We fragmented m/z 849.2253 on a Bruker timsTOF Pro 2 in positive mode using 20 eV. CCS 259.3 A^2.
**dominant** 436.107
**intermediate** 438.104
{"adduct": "[2M+Na]+", "formula": "C18H24ClN3O4S"}
